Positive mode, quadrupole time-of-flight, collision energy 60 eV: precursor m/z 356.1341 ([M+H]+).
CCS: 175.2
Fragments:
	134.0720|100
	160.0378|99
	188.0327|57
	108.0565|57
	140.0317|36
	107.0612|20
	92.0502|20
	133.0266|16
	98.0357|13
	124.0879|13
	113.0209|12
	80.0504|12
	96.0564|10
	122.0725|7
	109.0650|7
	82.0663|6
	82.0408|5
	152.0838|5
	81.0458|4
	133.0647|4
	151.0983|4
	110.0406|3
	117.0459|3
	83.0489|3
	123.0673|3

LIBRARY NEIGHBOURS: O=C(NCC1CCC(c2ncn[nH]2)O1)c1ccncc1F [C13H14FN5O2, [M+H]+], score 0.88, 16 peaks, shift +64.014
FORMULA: C15H16F3N5O2
FRAGMENTS: 188.0327 C8H5F3NO+, 160.0378 C7H5F3N+, 82.0663 C5H8N+
GROUPS: amide, pyridine, trifluoromethyl
SMILES: O=C(Cc1cnccc1C(F)(F)F)NCC1CCC(c2ncn[nH]2)O1
